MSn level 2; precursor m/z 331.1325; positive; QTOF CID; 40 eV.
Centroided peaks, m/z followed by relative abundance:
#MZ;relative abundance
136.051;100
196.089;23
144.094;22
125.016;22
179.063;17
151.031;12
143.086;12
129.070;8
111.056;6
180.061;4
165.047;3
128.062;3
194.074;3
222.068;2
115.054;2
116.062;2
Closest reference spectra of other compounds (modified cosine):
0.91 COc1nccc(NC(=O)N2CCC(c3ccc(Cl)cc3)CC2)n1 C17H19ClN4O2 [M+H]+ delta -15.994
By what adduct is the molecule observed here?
[M+H]+
What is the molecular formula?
C17H19ClN4O
Molecular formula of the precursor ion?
C17H20ClN4O+
Structure, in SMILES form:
c1ccc(C2CCN(C(=O)Nc3ccnnc3C)CC2)cc1Cl
Assigned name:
4-(3-chlorophenyl)-N-(3-methylpyridazin-4-yl)piperidine-1-carboxamide
